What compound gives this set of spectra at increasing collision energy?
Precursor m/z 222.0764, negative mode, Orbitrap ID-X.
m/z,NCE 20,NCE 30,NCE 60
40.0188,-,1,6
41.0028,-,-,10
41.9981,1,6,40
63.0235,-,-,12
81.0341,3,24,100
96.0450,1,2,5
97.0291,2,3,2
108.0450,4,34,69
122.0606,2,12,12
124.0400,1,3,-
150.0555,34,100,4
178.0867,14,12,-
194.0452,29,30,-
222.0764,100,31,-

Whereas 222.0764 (C11H12NO4-) is the most intense fragment under gentle conditions, 81.0341 (C5H5O-) prevails under harsh ones.
1. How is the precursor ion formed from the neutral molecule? [M-H]-
2. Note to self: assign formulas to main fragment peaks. 194.0452 C9H8NO4-; 178.0867 C10H12NO2-; 150.0555 C8H8NO2-; 122.0606 C7H8NO-; 108.0450 C6H6NO-; 81.0341 C5H5O-; 63.0235 C5H3-; 41.9981 CNO-
3. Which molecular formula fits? C11H13NO4
4. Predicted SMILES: C1CC(NC(=O)c2ccoc2C)(C(=O)O)C1
